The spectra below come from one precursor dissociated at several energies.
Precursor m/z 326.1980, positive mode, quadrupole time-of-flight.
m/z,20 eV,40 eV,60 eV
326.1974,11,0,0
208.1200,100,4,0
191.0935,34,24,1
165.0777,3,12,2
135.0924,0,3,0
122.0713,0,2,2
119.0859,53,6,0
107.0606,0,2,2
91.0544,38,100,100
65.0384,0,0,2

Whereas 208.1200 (C9H14N5O+) is the most intense fragment under gentle conditions, 91.0544 (C7H7+) prevails under harsh ones.
Precursor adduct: [M+H]+
Which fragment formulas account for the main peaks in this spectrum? 208.1200 C9H14N5O+; 191.0935 C9H11N4O+; 165.0777 C7H9N4O+; 119.0859 C9H11+; 91.0544 C7H7+
Formula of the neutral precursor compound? C18H23N5O
Predicted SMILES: C1CN(c2ccc(C(N)=O)nn2)CCN1C(CC)c1ccccc1
